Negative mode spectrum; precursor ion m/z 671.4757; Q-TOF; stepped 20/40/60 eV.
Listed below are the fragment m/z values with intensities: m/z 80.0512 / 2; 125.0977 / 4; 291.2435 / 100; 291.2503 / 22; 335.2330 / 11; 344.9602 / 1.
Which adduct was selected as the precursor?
[2M-H]-
Which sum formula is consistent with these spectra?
C19H32N2O3
Assigned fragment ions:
335.2330 C19H31N2O3-; 291.2435 C18H31N2O-; 125.0977 C8H13O-
Functional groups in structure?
carboxylic acid, amide, tertiary amine, pyrrolidine
Best-matching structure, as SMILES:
CN(CC1CC1)CC1CCN(C(=O)C2(C(=O)O)CCCCCC2)C1
